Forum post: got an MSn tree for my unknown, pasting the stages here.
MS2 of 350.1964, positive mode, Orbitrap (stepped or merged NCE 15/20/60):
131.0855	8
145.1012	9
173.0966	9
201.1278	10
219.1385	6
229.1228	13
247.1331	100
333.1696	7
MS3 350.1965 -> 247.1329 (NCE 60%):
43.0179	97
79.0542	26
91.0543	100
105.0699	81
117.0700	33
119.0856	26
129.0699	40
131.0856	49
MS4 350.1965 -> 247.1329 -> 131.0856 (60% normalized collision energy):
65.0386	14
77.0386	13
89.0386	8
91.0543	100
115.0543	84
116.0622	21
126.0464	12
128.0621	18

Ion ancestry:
C19H28NO5+ -(C4H9NO2)-> C15H19O3+ -(C5H8O3)-> C10H11+
Adduct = [M+NH4]+
Formula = C19H24O5
Class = Lipids and lipid-like molecules > Prenol lipids > Terpene lactones
Np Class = Terpenoids > Sesquiterpenoids
Smiles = C=C(C)C(=O)OC1C2C(CC(C)C3C=CC(=O)C31C)OC(=O)C2C
Name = Arnicolide D
Main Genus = Arnica
